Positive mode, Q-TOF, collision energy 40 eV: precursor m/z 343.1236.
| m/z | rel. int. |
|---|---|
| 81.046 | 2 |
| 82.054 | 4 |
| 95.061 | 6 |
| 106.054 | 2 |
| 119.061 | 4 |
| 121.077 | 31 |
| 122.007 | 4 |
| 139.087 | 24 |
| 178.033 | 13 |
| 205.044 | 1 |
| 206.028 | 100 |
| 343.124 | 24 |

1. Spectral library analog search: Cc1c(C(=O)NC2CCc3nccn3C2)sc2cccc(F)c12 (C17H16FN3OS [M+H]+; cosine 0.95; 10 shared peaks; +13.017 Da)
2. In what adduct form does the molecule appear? [M+H]+
3. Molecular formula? C17H18N4O2S
4. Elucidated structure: CC1Sc2ccc(C(=O)NC3CCc4nccn4C3)cc2NC1=O
5. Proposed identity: N-{5H,6H,7H,8H-imidazo[1,2-a]pyridin-6-yl}-2-methyl-3-oxo-3,4-dihydro-2H-1,4-benzothiazine-6-carboxamide
